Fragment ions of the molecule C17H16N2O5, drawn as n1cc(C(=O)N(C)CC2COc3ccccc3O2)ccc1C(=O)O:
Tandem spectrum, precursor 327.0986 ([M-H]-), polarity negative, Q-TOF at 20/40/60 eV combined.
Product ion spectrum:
m/z|intensidade
78.035|5
108.022|100
109.030|65
135.055|18
214.051|5
255.114|2
283.110|57
327.099|74
Collision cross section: 190.3
